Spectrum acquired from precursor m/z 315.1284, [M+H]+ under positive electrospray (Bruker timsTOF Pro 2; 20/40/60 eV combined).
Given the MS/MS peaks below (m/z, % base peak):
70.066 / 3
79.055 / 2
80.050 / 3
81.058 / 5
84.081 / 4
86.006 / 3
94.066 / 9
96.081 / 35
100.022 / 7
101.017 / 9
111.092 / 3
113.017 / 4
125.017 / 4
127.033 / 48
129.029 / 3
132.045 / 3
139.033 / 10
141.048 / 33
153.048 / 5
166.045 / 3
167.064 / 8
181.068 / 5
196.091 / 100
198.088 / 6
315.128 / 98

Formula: C16H18N4OS
Smiles: CC1CN(Cc2nc3ccccc3o2)CCN1c1nccs1
Name: 2-{[3-methyl-4-(1,3-thiazol-2-yl)piperazin-1-yl]methyl}-1,3-benzoxazole
